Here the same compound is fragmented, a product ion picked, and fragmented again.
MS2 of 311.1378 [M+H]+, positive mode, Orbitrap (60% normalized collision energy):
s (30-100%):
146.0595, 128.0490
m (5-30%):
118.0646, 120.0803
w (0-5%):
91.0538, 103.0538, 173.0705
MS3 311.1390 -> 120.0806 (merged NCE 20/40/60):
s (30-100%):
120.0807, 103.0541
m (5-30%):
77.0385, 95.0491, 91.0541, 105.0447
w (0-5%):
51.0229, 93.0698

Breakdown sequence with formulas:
C18H19N2O3+ -(C10H9NO3)-> C8H10N+
- What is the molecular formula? C18H18N2O3
- Inferred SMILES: O=C(O)C(Cc1ccccc1)NC(=O)N1CCc2ccccc21
